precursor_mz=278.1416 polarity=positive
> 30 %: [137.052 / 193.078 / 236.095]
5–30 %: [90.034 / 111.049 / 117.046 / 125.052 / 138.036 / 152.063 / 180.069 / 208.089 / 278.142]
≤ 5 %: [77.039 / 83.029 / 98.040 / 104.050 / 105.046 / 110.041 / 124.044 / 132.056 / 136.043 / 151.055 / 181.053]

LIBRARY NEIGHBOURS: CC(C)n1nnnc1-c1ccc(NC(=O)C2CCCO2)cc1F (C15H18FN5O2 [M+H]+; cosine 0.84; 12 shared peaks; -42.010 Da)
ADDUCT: [M+H]+
FORMULA: C13H16FN5O
PRECURSOR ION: C13H17FN5O+
SMILES: CCC(=O)Nc1ccc(-c2nnnn2C(C)C)c(F)c1
INSTRUMENT: Bruker timsTOF Pro 2
COLLISION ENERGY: stepped 20/40/60 eV
CCS: 165.3
